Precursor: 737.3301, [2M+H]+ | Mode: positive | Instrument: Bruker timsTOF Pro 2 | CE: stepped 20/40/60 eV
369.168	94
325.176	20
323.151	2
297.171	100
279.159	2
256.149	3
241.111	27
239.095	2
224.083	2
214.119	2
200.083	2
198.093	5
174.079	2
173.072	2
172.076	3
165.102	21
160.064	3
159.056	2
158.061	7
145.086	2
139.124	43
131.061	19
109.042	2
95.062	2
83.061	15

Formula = C18H20N6O3
Fragments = 369.168 C18H21N6O3+; 165.102 C9H13N2O+; 139.124 C8H15N2+
Smiles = Cn1nc(C(C)(C)C)cc1C(=O)Nc1cccc(-n2cc(C(=O)O)nn2)c1
Name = 1-[3-(3-tert-butyl-1-methyl-1H-pyrazole-5-amido)phenyl]-1H-1,2,3-triazole-4-carboxylic acid
